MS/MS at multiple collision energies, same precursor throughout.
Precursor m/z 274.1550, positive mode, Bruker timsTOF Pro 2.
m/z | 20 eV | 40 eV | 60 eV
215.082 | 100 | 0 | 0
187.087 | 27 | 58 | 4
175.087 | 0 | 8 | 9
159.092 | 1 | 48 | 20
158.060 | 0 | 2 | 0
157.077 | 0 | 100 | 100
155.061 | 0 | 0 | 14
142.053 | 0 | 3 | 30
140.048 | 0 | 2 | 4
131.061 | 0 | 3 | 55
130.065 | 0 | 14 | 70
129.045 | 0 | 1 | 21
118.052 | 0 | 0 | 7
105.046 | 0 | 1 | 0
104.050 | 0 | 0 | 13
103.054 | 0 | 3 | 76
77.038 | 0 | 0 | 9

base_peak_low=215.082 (C12H11N2O2+); base_peak_high=157.077 (C10H9N2+)
Question: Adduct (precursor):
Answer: [M+H]+
Question: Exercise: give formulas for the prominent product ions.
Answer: 215.082 C12H11N2O2+; 187.087 C11H11N2O+; 159.092 C10H11N2+; 157.077 C10H9N2+; 155.061 C10H7N2+; 142.053 C9H6N2+; 131.061 C8H7N2+; 130.065 C9H8N+
Question: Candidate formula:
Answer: C15H19N3O2
Question: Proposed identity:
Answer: 2-(4-cyano-3-oxo-2,3,5,6,7,8-hexahydroisoquinolin-2-yl)-N-(propan-2-yl)acetamide
Question: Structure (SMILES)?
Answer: c12c(cn(CC(=O)NC(C)C)c(=O)c1C#N)CCCC2
